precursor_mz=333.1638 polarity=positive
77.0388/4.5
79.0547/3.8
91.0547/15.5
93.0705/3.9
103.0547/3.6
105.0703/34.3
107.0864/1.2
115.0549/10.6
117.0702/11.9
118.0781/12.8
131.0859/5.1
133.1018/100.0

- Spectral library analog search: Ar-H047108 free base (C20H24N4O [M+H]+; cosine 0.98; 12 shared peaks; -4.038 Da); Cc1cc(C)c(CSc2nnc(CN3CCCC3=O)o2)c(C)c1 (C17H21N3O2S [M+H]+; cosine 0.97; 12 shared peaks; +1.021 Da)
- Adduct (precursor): [M+H]+
- Proposed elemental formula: C18H24N2O2S
- Can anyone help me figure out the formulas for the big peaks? 133.1018 C10H13+, 105.0703 C8H9+, 91.0547 C7H7+
- Key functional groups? secondary amine, sulfonamide, benzene ring
- Candidate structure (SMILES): Cc1cc(C)c(CNCCc2ccc(S(N)(=O)=O)cc2)c(C)c1
- Which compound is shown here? 4-(2-{[(2,4,6-trimethylphenyl)methyl]amino}ethyl)benzene-1-sulfonamide
- Which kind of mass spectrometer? Bruker timsTOF Pro 2
- CE: 60 eV
- CCS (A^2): 239.5
